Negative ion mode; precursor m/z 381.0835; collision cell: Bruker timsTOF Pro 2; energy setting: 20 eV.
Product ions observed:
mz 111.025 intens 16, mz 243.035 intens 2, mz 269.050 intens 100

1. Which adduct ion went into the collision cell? [M-H]-
2. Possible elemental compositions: C20H19N2O2PS (+0.8 ppm), C19H15FN4O2S (+2.1 ppm), C18H20Cl2F4 (+7.7 ppm), C14H20ClFN2O7 (-9.2 ppm); 176 CHNOPSFCl formulas within 10 ppm
3. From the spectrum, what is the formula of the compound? C19H15FN4O2S
4. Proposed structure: O=c1[nH]c(SCCOc2ccc(F)cc2)nc2c1cnn2-c1ccccc1
5. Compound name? 6-{[2-(4-fluorophenoxy)ethyl]sulfanyl}-1-phenyl-1H,4H,5H-pyrazolo[3,4-d]pyrimidin-4-one
